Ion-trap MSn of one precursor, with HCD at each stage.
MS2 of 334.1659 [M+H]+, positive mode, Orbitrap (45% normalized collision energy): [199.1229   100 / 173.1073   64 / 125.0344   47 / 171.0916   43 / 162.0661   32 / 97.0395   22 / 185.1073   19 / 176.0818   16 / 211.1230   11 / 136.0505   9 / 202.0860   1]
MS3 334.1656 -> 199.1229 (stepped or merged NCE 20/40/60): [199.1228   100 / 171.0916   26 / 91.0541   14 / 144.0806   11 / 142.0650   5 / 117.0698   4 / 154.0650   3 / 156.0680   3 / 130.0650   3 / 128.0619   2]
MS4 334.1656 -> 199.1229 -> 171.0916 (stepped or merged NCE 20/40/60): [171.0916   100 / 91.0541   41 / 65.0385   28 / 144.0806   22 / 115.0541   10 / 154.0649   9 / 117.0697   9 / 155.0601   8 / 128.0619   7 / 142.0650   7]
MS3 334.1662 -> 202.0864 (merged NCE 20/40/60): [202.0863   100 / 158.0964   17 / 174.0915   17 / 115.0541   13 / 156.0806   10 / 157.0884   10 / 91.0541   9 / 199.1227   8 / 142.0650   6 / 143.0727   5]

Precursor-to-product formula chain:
C19H20N5O+ -(C6H5N3O)-> C13H15N2+ -(C2H4)-> C11H11N2+
formula: C19H19N5O
name: 2-[2-(4-METHYLPHENYL)-4H,5H,6H,7H,8H-PYRAZOLO[1,5-A][1,4]DIAZEPINE-5-CARBONYL]PYRAZINE
smiles: Cc1ccc(-c2cc3n(n2)CCCN(C(=O)c2cnccn2)C3)cc1
